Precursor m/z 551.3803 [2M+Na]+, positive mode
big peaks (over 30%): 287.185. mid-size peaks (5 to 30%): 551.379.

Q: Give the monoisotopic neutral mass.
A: 264.1950
Q: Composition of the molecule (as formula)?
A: C14H24N4O
Q: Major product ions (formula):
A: 287.185 C14H24N4NaO+
Q: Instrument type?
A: Bruker timsTOF Pro 2
Q: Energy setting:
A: 20 eV
Q: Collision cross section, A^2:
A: 246.5
